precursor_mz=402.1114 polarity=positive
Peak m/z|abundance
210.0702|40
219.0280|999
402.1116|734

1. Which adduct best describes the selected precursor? [M+H]+
2. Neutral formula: C20H20FN3OS2
3. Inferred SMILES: Cc1csc(N2CCN(C(=O)c3cc(C)c(-c4ccc(F)cc4)s3)CC2)n1
4. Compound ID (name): 1-[5-(4-fluorophenyl)-4-methylthiophene-2-carbonyl]-4-(4-methyl-1,3-thiazol-2-yl)piperazine
5. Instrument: Bruker timsTOF Pro 2
6. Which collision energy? 20 eV
7. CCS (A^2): 196.2
